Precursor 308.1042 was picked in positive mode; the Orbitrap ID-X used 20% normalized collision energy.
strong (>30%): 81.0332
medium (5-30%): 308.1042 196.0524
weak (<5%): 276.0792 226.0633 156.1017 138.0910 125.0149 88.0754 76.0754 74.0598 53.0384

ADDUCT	[M+H]+
NEUTRAL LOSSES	CH4O (methanol) to 276.0792
FORMULA	C16H18ClNO3
SMILES	C(C(=O)N(CCOC)Cc1ccoc1)c1ccccc1Cl
